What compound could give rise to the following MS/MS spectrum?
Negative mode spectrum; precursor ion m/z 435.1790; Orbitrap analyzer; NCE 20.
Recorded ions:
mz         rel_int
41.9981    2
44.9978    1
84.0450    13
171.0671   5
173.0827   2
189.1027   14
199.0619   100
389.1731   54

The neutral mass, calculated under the [M+HCOO]- assumption, is 435.1790 - 44.9982 = 390.1808 Da.
Formula: C21H22N6O2, +1.0 ppm, RDBE 14 (one of 54 candidates at 5 ppm).
Fragment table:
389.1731 C21H21N6O2-, loss of formic acid from the adduct (CH2O2)
199.0619 C10H7N4O-, loss of C12H16N2O3
189.1027 C11H13N2O-, loss of C11H10N4O3
171.0671 C9H7N4-, loss of C13H16N2O4
84.0450 C4H6NO-, loss of C18H17N5O3
Annotation: c1cc(-n2ccnc2)ncc1CNC(=O)Nc1ccc(CN2CCCC2=O)cc1, C21H22N6O2
